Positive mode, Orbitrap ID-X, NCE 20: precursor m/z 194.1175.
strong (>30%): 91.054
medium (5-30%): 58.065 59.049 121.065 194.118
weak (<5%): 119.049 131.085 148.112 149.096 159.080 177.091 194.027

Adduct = [M+H]+
Formula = C11H15NO2
Smiles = CC(C)(C(=O)O)C(N)c1ccccc1
Name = 3-amino-2,2-dimethyl-3-phenylpropanoic acid
